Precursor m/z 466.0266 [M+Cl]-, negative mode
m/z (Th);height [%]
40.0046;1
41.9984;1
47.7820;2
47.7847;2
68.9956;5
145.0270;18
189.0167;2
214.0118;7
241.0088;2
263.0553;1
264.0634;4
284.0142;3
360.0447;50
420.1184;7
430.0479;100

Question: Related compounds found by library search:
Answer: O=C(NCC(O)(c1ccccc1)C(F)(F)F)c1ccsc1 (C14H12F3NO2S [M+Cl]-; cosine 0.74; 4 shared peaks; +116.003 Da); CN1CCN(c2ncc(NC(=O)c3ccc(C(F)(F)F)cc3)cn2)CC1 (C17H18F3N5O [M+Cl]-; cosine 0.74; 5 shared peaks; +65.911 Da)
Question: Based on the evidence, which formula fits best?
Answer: C17H10F9NO2
Question: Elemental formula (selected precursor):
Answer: C17H10ClF9NO2-
Question: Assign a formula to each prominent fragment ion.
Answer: 430.0479 C17H9F9NO2-, 214.0118 C9H3F3NO2-, 145.0270 C7H4F3-
Question: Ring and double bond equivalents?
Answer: 9
Question: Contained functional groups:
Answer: amide; alcohol; benzene ring; trifluoromethyl
Question: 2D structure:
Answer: O=C(Nc1ccc(C(O)(C(F)(F)F)C(F)(F)F)cc1)c1ccc(C(F)(F)F)cc1
Question: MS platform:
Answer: Orbitrap ID-X, MSn scans merged into one pseudo-MS2
Question: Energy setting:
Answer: stepped or merged NCE 15/20/40/60
